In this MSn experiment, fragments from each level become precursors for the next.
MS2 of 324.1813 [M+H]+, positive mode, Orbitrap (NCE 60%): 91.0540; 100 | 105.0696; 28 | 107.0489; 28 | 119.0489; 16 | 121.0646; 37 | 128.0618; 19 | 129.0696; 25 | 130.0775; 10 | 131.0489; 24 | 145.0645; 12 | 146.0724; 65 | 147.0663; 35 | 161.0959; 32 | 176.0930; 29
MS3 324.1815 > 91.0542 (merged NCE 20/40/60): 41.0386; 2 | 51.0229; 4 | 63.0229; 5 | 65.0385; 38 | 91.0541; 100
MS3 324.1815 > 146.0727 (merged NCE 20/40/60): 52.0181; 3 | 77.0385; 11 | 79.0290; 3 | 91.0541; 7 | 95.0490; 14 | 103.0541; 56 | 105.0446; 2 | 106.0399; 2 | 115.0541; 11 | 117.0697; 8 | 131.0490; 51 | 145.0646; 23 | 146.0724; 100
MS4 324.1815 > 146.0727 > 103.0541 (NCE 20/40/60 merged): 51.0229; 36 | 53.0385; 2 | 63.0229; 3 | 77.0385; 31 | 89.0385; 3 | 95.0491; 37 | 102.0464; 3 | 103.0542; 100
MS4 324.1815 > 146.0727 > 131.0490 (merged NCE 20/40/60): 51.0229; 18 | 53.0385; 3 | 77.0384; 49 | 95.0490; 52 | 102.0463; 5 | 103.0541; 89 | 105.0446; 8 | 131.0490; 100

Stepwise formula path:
C18H22N5O+ -(C11H15N5O)-> C7H7+
C18H22N5O+ -(C8H12N5)-> C10H10O+ -(C2H3O)-> C8H7+
C18H22N5O+ -(C8H12N5)-> C10H10O+ -(CH3)-> C9H7O+
Q: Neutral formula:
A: C18H21N5O
Q: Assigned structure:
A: COc1cccc(C2CCCN2c2nc(C)nc3c2cnn3C)c1
